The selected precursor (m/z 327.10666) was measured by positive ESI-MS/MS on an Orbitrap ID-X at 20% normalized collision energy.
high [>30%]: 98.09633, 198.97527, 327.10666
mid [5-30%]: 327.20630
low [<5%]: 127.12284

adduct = [M+H]+
formula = C15H23BrN2O
groups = methoxy; tertiary amine; benzene ring; piperidine; aryl bromide
smiles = COc1ccc(CN(C)C2CCN(C)CC2)cc1Br
